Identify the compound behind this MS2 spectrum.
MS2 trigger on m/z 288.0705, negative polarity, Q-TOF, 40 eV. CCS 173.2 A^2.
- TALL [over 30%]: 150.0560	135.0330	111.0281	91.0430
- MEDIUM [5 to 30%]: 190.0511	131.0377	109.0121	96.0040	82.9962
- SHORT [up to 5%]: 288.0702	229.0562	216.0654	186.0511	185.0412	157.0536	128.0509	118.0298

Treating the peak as [M-H]- leaves a neutral of 288.0705 + 1.0073 = 289.0778 Da.
Of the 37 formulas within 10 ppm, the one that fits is C15H15NO3S (+1.8 ppm, RDBE 9).
Subformula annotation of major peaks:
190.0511 C10H8NO3-, loss of C5H6S
150.0560 C8H8NO2-, loss of C7H6OS
135.0330 C7H5NO2-, loss of C8H9OS
111.0281 C6H7S-, loss of C9H7NO3
91.0430 C6H5N-, loss of C9H9O3S
Substructures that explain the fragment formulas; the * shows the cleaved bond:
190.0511 *CC(=O)Nc1cccc(C(=O)OC)c1
150.0560 *Nc1cccc(C(=O)OC)c1
135.0330 *Nc1cccc(C(=O)O*)c1
111.0281 *CCc1cccs1
What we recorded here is methyl 3-[3-(thiophen-2-yl)propanamido]benzoate, with formula C15H15NO3S and SMILES COC(=O)c1cccc(NC(=O)CCc2cccs2)c1.
